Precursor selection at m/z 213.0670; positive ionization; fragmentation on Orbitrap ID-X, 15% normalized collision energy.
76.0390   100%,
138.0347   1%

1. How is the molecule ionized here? [M+H]+
2. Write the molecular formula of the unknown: C9H9FN2O3
3. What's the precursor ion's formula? C9H10FN2O3+
4. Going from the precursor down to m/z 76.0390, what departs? C7H4FNO
5. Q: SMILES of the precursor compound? Fc1ccccc1NC(=O)NCC(=O)O
